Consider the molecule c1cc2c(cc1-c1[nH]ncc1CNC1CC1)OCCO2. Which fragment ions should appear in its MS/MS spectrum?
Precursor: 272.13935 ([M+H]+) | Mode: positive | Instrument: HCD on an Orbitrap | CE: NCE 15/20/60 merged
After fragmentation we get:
"m/e","relative abundance","Annotation"
"104.04951","4",""
"107.01284","2","C6H3O2+"
"115.05433","3",""
"116.04961","3",""
"131.06047","10","C8H7N2+"
"132.04451","9",""
"159.05546","17","C9H7N2O+"
"161.05995","3",""
"188.07090","8",""
"198.05531","4","C12H8NO2+"
"215.08176","100","C12H11N2O2+"
